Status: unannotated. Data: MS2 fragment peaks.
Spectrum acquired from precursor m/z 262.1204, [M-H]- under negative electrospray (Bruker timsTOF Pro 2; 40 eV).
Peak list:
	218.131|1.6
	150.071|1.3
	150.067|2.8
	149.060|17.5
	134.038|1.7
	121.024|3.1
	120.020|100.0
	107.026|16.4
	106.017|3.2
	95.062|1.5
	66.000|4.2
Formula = C13H17N3O3
Smiles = CCN(C(=O)c1cnc(C(=O)O)cn1)C1CCCC1
